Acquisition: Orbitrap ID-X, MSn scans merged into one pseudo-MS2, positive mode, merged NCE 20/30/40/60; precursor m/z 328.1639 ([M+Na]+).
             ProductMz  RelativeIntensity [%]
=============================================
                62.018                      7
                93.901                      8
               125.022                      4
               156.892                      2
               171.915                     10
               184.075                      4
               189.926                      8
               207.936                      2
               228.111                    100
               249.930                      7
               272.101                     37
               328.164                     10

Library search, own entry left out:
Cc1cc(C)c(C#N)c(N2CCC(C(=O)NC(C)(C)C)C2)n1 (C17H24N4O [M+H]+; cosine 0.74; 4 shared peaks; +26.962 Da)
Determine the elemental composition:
C16H23N3O3
Assign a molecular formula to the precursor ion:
C16H23N3NaO3+
Losses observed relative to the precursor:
C4H8 (butene) to 272.101; C5H8O2 (a Boc group, as isobutene + CO2) to 228.111
Proposed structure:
C(C)(C)(C)OC(=O)N1CC(Cn2nc(C3CC3)ccc2=O)C1
